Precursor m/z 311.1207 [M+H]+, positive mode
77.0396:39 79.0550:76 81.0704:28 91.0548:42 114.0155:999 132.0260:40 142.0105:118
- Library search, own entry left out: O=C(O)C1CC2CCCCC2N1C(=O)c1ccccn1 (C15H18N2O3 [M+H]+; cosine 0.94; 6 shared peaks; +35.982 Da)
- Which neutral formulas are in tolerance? C15H16F2N2O3 (+1.7 ppm), C10H16F6N2O2 (+5.9 ppm), C10H14F4N6O (-10.0 ppm); 45 CHNOPSFCl formulas within 10 ppm
- What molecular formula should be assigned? C15H16F2N2O3
- Proposed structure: O=C(O)C1CC2CCCCC2N1C(=O)c1ncc(F)cc1F
- Which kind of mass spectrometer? Bruker timsTOF Pro 2
- Energy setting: 60 eV
- Collision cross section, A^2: 161.7
